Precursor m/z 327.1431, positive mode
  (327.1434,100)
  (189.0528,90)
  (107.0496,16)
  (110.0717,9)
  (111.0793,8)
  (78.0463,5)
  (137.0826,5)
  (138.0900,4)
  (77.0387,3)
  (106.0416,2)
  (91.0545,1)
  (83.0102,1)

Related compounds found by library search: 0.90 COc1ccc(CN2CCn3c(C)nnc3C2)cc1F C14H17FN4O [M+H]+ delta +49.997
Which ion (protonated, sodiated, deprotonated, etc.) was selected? [M+H]+
Formula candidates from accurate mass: C11H23ClN4O5 (+0.4 ppm), C15H17F3N4O (+1.2 ppm), C17H23FO3S (+1.9 ppm), C20H22O2S (+5.4 ppm), C12H26N2O4S2 (+7.4 ppm); 50 CHNOPSFCl formulas within 10 ppm
MolecularFormula: C15H17F3N4O
Assign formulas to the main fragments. 189.0528 C9H8F3O+; 137.0826 C6H9N4+; 110.0717 C5H8N3+; 107.0496 C7H7O+
What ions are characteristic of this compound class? 107.0496 = hydroxybenzyl; 77.0387 = phenyl
Putative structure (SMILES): Cc1nnc2n1CCN(Cc1ccc(OCC(F)(F)F)cc1)C2
Instrument: Bruker timsTOF Pro 2
CE: stepped 20/40/60 eV
Collision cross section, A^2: 176.4
